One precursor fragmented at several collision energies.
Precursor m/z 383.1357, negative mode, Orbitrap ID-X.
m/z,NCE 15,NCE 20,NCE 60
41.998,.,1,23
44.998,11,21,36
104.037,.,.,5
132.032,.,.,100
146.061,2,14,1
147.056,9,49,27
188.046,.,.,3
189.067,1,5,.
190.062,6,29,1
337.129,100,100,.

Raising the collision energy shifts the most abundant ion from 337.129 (C18H17N4O3-) to 132.032 (C7H4N2O-).
Question: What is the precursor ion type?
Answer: [M+HCOO]-
Question: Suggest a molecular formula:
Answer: C18H18N4O3
Question: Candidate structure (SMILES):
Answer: NC(=O)C(Cc1ccccc1)NC(=O)c1cnn2ccc(OC)cc12
